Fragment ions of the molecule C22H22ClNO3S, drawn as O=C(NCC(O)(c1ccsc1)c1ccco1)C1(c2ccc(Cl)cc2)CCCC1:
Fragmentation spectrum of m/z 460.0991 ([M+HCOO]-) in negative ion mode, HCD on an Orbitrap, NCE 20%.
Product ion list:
Less abundant, 5-30% | 44.998 330.090 [C18H17ClNO3-]
Abundant, >30% | 346.067 [C18H17ClNO2S-] 414.093 [C22H21ClNO3S-]
